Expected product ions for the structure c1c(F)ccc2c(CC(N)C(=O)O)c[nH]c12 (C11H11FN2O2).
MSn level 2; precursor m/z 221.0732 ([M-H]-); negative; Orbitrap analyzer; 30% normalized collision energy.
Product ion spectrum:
high	134.041 / 160.057
mid	72.009 / 74.024 / 147.049 / 148.056 / 177.083 / 221.073
low	150.072 / 204.047
